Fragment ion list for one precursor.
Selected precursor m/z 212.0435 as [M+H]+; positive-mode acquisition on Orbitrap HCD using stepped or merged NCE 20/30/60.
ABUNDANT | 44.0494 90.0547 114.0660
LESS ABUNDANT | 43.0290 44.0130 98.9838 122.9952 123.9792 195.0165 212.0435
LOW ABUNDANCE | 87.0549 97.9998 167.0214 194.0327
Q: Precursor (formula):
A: C4H11N3O5P+
Q: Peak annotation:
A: 122.9952 CH4N2O3P+; 114.0660 C4H8N3O+; 90.0547 C3H8NO2+; 44.0494 C2H6N+; 43.0290 CH3N2+
Q: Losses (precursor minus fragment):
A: H3O4P (phosphoric acid) to 114.0660
Q: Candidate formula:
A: C4H10N3O5P
Q: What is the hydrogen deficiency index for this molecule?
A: 2
Q: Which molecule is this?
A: Phosphocreatine
Q: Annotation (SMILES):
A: O=P(O)(O)N=C(N)N(C)CC(=O)O
Q: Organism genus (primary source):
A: Homo
